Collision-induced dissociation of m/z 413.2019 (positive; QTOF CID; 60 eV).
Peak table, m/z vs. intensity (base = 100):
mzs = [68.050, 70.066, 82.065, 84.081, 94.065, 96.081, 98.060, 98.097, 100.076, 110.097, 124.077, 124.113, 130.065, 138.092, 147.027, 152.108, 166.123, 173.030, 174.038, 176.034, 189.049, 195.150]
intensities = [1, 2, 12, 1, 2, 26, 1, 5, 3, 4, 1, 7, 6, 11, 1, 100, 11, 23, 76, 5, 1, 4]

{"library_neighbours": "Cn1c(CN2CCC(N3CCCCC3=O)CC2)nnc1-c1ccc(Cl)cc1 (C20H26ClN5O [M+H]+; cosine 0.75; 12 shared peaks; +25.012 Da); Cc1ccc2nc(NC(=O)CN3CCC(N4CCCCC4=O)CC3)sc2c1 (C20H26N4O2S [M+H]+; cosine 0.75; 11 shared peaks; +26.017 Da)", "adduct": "[M+H]+", "formula": "C22H28N4O2S", "precursor_ion": "C22H29N4O2S+", "fragments": "174.038 C10H8NS+; 173.030 C10H7NS+; 152.108 C9H14NO+; 96.081 C6H10N+; 82.065 C5H8N+", "groups": "amide, lactam, tertiary amine, benzene ring, piperidine, thiazole", "smiles": "O=C(CN1CCC(N2CCCCC2=O)CC1)NC(c1ccccc1)c1nccs1"}
